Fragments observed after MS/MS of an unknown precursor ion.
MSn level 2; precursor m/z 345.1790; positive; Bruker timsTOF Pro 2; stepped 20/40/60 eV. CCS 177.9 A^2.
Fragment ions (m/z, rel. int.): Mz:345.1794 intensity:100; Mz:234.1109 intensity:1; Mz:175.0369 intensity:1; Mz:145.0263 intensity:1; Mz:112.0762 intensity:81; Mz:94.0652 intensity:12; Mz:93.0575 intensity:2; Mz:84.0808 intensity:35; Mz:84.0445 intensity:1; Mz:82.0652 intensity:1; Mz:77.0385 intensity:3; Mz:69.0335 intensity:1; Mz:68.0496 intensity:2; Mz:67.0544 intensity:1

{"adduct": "[M+H]+", "formula": "C17H23F3N2O2", "smiles": "CCC(CNC(=O)C1CCNCC1)Oc1cccc(C(F)(F)F)c1", "name": "N-{2-[3-(trifluoromethyl)phenoxy]butyl}piperidine-4-carboxamide"}
